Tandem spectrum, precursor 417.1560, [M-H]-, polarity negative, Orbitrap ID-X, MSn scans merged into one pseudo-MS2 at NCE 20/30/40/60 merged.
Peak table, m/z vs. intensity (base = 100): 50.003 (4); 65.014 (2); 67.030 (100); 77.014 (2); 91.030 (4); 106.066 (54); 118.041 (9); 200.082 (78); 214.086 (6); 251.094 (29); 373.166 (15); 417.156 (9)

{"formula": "C23H22N4O4", "groups": "carboxylic acid; amide; benzene ring; pyrazole", "smiles": "CCOc1ccccc1C1C=C(C(=O)O)Nc2c(C(=O)Nc3cccc(C)c3)cnn21"}
